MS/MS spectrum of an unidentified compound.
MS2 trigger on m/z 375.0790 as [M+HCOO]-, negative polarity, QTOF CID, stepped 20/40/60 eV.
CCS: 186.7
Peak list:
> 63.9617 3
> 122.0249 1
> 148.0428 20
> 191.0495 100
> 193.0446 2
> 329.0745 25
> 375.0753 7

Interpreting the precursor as [M+HCOO]- gives M = 375.0790 - 44.9982, i.e. 330.0808 Da.
Mass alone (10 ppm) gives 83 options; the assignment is C14H19ClN2O3S, error +0.9 ppm, RDBE 6.
Proposed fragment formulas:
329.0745 C14H18ClN2O3S-, loss of formic acid from the adduct (CH2O2)
191.0495 C6H11N2O3S-, loss of C9H9ClO2
148.0428 C5H10NO2S-, loss of C10H10ClNO3
63.9617 O2S-, loss of C15H20ClN2O3
Which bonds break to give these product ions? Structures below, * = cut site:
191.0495 *NC(=O)NCC1CCS(=O)(=O)C1
148.0428 *NCC1CCS(=O)(=O)C1
So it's O=C(NCCc1cccc(Cl)c1)NCC1CCS(=O)(=O)C1, which fits C14H19ClN2O3S.
